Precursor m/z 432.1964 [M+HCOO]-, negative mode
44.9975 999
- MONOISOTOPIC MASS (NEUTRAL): 387.1980
- Neutral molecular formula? C21H29N3O2S
- Annotated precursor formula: C22H30N3O4S-
- Report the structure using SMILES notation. c1cscc1CN1CCC(CNC(=O)NCCc2ccc(OC)cc2)CC1
- Which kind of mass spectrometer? Orbitrap ID-X
- Which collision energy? stepped or merged NCE 15/20/60
